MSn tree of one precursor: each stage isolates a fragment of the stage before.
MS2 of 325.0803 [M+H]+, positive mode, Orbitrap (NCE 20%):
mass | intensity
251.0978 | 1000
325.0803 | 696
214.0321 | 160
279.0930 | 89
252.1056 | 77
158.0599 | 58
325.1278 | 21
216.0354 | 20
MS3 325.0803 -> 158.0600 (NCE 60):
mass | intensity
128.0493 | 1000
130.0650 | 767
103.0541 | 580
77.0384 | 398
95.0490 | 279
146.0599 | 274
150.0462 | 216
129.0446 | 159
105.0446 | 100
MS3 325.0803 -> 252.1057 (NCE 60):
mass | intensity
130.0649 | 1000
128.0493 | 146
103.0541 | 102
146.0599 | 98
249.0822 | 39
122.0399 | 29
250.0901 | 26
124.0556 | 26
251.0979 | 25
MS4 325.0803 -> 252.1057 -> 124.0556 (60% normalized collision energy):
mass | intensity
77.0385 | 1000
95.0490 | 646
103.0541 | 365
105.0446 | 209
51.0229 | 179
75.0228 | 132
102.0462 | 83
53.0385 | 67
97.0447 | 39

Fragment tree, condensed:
C18H14FN2OS+ -(C2HOS)-> C16H13FN2+ -(C9H6N)-> C7H7FN+
Formula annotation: C18H13FN2OS
Give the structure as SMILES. C1SC(c2ccc3ccccc3n2)N(c2ccc(F)cc2)C1=O
